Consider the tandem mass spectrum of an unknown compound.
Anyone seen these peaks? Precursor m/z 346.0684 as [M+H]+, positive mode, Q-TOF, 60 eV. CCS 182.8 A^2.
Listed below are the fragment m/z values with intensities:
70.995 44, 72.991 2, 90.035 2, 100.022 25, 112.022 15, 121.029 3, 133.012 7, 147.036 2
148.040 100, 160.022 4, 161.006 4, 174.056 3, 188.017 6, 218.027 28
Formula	C16H15N3O2S2
Name	{[2-(1,3-dioxaindan-5-yl)-1,3-thiazol-4-yl]methyl}[2-(1,3-thiazol-2-yl)ethyl]amine
Smiles	O1COc2cc(-c3nc(CNCCc4nccs4)cs3)ccc21
